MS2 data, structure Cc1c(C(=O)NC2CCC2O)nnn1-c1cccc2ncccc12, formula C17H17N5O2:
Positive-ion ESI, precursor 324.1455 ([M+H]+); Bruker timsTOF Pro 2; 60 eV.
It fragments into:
(171.056,999)
(181.077,332)
(168.070,306)
(116.050,213)
(128.051,156) [C9H6N+]
(183.092,98)
(143.061,97)
(129.058,93) [C9H7N+]
